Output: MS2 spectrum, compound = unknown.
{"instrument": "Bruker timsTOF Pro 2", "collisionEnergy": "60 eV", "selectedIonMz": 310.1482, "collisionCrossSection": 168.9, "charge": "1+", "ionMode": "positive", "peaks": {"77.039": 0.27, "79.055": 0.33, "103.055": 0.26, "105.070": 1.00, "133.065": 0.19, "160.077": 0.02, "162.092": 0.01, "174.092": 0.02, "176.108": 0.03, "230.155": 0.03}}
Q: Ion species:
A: [M+H]+
Q: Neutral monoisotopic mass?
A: 309.1399
Q: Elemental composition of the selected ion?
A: C16H24NO3S+
Q: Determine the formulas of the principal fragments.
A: 133.065 C9H9O+; 105.070 C8H9+; 103.055 C8H7+; 79.055 C6H7+; 77.039 C6H5+
Q: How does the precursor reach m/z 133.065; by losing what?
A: C7H15NO2S
Q: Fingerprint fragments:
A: 77.039 = phenyl
Q: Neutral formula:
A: C16H23NO3S
Q: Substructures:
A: amide; benzene ring; piperidine
Q: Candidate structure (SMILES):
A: Cc1cccc(C(=O)N2CCCC(CS(C)(=O)=O)C2)c1C
